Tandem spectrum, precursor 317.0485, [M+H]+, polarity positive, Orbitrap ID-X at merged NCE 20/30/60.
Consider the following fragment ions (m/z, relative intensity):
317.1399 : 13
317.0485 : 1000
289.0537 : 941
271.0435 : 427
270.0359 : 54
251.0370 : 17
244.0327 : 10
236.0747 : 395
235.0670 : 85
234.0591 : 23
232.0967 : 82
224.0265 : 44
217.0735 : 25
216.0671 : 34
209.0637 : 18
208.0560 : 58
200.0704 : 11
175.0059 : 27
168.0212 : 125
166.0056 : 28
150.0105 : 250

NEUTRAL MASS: 316.0415
PRECURSOR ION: C16H11ClFN2O2+
FRAGMENTS: 289.0537 C15H11ClFN2O+; 271.0435 C15H9ClFN2+; 236.0747 C15H9FN2+
NEUTRAL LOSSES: CO (carbon monoxide) to 289.0537, CH2O2 (formic acid (or H2O + CO)) to 271.0435
FORMULA: C16H10ClFN2O2
RDBE: 12
GROUPS: carboxylic acid; aniline nitrogen; benzene ring; pyridine; aryl fluoride; aryl chloride
SMILES: O=C(O)c1cc(Nc2ccc(F)cc2)c2cccc(Cl)c2n1
